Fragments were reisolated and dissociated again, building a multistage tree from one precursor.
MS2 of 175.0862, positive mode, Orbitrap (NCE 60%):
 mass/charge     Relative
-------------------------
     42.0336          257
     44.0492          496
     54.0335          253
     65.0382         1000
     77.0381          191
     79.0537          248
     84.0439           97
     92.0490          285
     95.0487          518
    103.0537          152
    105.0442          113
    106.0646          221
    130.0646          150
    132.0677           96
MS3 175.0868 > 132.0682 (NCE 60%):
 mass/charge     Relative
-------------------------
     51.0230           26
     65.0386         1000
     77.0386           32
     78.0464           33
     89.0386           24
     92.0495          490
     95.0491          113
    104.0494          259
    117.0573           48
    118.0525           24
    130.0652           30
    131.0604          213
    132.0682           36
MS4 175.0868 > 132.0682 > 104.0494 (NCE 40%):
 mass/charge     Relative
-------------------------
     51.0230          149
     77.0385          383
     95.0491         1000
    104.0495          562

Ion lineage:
C10H11N2O+ -(C2H3O)-> C8H8N2+ -(CH2N)-> C7H6N+
{"adduct": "[M+H]+", "formula": "C10H10N2O", "class": "Pyrazolines", "np_class": "Alkaloids / Anthranilic acid alkaloids / Quinazoline alkaloids", "smiles": "CC1=NN(c2ccccc2)C(=O)C1", "name": "edaravone", "reported_from": "Homo sapiens"}
